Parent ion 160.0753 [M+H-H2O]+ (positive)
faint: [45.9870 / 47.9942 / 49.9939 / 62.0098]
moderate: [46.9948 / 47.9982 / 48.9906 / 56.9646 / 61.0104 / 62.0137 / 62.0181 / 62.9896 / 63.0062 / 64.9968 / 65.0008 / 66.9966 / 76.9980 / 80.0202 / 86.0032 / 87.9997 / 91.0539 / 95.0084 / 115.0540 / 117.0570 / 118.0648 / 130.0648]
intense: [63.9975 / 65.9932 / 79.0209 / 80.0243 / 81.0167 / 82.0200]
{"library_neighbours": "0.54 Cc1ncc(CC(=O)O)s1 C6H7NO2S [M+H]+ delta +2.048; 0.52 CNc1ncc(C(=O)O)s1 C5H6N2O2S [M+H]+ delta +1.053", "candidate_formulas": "C10H11NO2 (-2.2 ppm), C5H12ClN5 (+2.6 ppm)", "formula": "C10H11NO2", "fragments": "130.0648 C9H8N+, 118.0648 C8H8N+, 117.0570 C8H7N+, 115.0540 C9H7+, 91.0539 C7H7+", "groups": "carboxylic acid, aniline nitrogen, benzene ring", "smiles": "O=C(O)CC1CNc2ccccc21", "instrument": "Orbitrap ID-X", "collision_energy": "NCE 60%"}
